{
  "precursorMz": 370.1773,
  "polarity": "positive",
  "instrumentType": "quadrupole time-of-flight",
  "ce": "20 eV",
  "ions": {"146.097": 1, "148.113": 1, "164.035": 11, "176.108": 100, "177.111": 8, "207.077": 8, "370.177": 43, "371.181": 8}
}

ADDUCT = [M+H]+
FORMULA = C20H23N3O4
FRAGMENTS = 207.077 C10H11N2O3+; 176.108 C11H14NO+; 164.035 C8H6NO3+
SMILES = c1c(C(=O)N(C)Cc2ccccc2N2CCOCC2)ccc(C)c1[N+](=O)[O-]
